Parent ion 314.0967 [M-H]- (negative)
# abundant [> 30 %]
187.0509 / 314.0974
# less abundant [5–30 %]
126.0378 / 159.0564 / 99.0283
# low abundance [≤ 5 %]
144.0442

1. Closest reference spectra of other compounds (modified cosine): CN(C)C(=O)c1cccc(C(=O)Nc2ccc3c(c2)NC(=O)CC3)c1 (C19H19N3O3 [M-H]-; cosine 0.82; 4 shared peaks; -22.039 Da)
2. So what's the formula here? C16H17N3O2S
3. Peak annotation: 187.0509 C10H7N2O2-, 159.0564 C9H7N2O-, 126.0378 C6H8NS-
4. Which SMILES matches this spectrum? n1csc(C(=O)NC2Cc3ccccc3NC2=O)c1C(C)C
5. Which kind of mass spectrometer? Bruker timsTOF Pro 2
6. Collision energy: 20 eV
7. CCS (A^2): 177.9
